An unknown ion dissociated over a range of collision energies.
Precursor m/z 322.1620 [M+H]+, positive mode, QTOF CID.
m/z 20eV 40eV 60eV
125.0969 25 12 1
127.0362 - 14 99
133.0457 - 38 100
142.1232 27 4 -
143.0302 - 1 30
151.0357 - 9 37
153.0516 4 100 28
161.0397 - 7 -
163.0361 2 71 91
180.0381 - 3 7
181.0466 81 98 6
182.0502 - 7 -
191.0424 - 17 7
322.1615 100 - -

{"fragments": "181.0466 C10H7F2O+, 163.0361 C10H5F2+, 153.0516 C9H7F2+, 151.0357 C9H5F2+, 142.1232 C8H16NO+, 127.0362 C7H5F2+, 125.0969 C8H13O+", "formula": "C18H21F2NO2", "smiles": "CC1(C)C(NC(=O)C2CC2c2ccc(F)cc2F)C2CCOC21"}
